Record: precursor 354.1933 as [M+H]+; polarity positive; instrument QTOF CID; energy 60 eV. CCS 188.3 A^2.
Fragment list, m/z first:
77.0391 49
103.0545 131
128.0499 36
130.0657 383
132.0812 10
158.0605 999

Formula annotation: C19H23N5O2. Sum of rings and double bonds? 11. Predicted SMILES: Cn1cnnc1C1CC(O)C(CNC(=O)c2cn(C)c3ccccc23)C1.
